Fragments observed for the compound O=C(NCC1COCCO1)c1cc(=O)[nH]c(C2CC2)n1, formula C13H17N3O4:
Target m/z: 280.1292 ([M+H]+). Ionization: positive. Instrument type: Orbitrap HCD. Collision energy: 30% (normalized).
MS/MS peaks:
TALL, > 30 %:
57.0334 [C3H5O+]; 280.1290 [C13H18N3O4+]; 192.0765 [C9H10N3O2+]; 101.0595 [C5H9O2+]; 180.0766 [C8H10N3O2+]
MEDIUM, 5–30 %:
181.0607; 218.0923 [C11H12N3O2+]; 45.0335 [C2H5O+]; 99.0439 [C5H7O2+]; 68.0494 [C4H6N+]; 135.0551 [C7H7N2O+]; 176.0818 [C9H10N3O+]
